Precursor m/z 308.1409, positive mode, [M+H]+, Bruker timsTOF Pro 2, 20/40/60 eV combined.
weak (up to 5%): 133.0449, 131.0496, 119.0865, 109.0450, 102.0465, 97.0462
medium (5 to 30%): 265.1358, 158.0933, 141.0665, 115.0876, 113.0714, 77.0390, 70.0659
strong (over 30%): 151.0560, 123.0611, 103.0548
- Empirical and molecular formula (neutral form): C15H18FN3O3
- Compound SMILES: NC(=O)N1CCCC1C(=O)NC1CCOc2c(F)cccc21
